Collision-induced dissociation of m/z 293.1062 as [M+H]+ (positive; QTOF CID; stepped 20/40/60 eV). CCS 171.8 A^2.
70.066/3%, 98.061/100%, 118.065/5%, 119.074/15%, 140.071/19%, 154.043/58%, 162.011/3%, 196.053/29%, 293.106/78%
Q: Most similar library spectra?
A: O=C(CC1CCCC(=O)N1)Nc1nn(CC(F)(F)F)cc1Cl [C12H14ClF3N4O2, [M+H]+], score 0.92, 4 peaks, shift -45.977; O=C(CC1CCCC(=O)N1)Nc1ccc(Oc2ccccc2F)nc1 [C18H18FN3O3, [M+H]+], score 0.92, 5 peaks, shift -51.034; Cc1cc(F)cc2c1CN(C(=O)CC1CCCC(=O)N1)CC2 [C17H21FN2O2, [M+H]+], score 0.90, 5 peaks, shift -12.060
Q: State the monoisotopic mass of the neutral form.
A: 292.0979
Q: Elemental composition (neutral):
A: C15H17ClN2O2
Q: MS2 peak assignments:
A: 196.053 C10H11ClNO+; 154.043 C8H9ClN+; 98.061 C5H8NO+
Q: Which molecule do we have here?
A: 6-[2-(6-chloro-2,3-dihydro-1H-indol-1-yl)-2-oxoethyl]piperidin-2-one
Q: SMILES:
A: O=C1CCCC(CC(=O)N2CCc3ccc(Cl)cc32)N1
